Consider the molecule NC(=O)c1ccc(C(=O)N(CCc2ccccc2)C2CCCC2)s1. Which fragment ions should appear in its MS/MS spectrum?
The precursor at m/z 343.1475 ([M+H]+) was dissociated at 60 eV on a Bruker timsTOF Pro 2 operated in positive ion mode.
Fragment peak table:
77.0388 | 328
79.0544 | 317
82.9951 | 130
103.0546 | 252
105.0702 | 751
110.9903 | 999
127.0092 | 21
151.0549 | 31
152.0620 | 200
153.0699 | 86
153.9959 | 276
Ion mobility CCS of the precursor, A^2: 181.2
